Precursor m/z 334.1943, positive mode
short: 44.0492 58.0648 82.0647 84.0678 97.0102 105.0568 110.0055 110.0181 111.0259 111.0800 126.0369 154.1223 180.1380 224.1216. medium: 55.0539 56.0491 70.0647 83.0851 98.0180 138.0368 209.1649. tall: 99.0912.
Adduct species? [M+H]+. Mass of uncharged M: 333.1875. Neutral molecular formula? C18H27N3OS. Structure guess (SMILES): C1(c2csc(CN3CCN(C(=O)CC4CCCC4)CC3)n2)CC1. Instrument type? Orbitrap ID-X. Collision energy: NCE 60%.
